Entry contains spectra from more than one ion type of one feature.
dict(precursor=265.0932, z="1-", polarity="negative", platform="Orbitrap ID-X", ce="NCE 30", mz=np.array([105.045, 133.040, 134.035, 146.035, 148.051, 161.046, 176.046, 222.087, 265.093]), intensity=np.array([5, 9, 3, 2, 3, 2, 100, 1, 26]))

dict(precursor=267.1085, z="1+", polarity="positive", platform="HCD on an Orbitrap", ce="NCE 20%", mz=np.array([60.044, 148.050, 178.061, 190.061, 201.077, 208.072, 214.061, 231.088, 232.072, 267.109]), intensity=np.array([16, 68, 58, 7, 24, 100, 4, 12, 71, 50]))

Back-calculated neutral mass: 266.1005 from 265.0932 as [M-H]-, 266.1012 from 267.1085 as [M+H]+.
What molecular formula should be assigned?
C11H14N4O4
Annotated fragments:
from the [M-H]- precursor, 176.046 C8H6N3O2-; 133.040 C7H5N2O-
Which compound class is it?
Organoheterocyclic compounds / Pyrrolopyrimidines
Putative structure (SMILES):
O=c1nc[nH]c2c(C3NC(CO)C(O)C3O)c[nH]c12
Best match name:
Forodesine
